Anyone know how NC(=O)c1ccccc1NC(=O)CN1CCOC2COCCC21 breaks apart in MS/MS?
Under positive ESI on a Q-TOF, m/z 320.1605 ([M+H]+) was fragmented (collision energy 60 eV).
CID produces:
86.0606: 12; 96.0813: 9; 100.0760: 19; 111.0684: 8; 112.0760: 32; 126.0917: 100; 128.0709: 23; 156.1023: 23
CCS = 178.2
